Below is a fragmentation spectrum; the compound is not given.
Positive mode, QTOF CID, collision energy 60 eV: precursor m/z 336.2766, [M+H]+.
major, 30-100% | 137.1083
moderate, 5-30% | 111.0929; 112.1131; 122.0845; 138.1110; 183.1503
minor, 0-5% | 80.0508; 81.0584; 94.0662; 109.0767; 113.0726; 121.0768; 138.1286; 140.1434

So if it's [M+H]+, the molecule itself is 336.2766 - 1.0073 = 335.2693 Da.
Searched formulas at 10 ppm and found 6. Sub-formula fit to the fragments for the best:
C15H34FN5O2 -1.0 ppm, 13%
C18H33N5O +2.4 ppm, 91%
C16H38N3O2P -2.5 ppm, 15%
C15H37N5OS -7.6 ppm, 7%
Fragments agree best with C18H33N5O, which has 5 rings plus double bonds and a +2.4 ppm error.
Assigned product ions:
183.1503 C10H19N2O+, loss of C8H15N3
137.1083 C8H13N2+, loss of C10H21N3O
122.0845 C7H10N2+, loss of C11H24N3O
121.0768 C7H9N2+, loss of C11H25N3O
112.1131 C7H14N+, loss of C11H20N4O
111.0929 C6H11N2+, loss of C12H23N3O
81.0584 C5H7N+, loss of C13H27N4O
80.0508 C5H6N+, loss of C13H28N4O
Which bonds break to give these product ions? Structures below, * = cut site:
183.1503 *C(=O)NCCCN1CCC(C)CC1
137.1083 *C(C)c1c(C)nn(C)c1C
112.1131 *CN1CCC(C)CC1
111.0929 *c1c(C)nn(C)c1C
What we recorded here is 1-[3-(4-methylpiperidin-1-yl)propyl]-3-[1-(1,3,5-trimethyl-1H-pyrazol-4-yl)ethyl]urea, with formula C18H33N5O and SMILES Cc1nn(C)c(C)c1C(C)NC(=O)NCCCN1CCC(C)CC1.
